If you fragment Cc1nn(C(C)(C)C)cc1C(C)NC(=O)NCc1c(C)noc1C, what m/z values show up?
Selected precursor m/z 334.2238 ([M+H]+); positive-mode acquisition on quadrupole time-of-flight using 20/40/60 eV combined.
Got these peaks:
109.076:100 278.162:73 83.061:16 196.109:10 153.066:6 152.082:6 334.224:4 98.060:3
